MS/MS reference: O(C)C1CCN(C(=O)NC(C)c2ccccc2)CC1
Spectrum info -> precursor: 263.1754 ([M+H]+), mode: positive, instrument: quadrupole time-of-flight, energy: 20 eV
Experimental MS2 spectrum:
+++, 30-100%:
84.082 / 105.071 / 116.108 / 142.087
++, 5-30%:
127.087 / 159.114 / 263.176
CCS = 163.2
